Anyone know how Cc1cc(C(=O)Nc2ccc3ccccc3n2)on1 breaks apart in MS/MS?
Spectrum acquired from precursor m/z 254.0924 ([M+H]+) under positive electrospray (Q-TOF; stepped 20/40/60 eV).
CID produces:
128.0500, 100 (C9H6N+) / 254.0929, 73 (C14H12N3O2+) / 171.0558, 43 (C10H7N2O+) / 82.0296, 35 (C4H4NO+) / 145.0766, 18 (C9H9N2+) / 101.0389, 14 / 157.0764, 9 / 146.0606, 9
CCS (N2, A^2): 154.9
